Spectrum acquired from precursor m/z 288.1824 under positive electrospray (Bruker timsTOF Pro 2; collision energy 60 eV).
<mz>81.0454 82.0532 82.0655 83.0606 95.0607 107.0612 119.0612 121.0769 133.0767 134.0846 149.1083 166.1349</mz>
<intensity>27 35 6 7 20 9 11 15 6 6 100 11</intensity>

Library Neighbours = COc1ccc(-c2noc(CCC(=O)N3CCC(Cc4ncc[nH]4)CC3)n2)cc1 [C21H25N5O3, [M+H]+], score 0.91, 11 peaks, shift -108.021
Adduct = [M+H]+
Candidate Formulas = C7H23ClFN9 (+0.8 ppm), C15H21N5O (+1.8 ppm), C12H22FN5O2 (-2.2 ppm), C14H25NO5 (+6.4 ppm); 10 CHNOPSFCl formulas within 10 ppm
Formula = C15H21N5O
Fragments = 166.1349 C9H16N3+; 149.1083 C9H13N2+; 121.0769 C7H9N2+; 119.0612 C7H7N2+; 107.0612 C6H7N2+; 95.0607 C5H7N2+; 82.0532 C4H6N2+; 81.0454 C4H5N2+
Rdbe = 8
Smiles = O=C(CCn1cccn1)N1CCC(Cc2ncc[nH]2)CC1
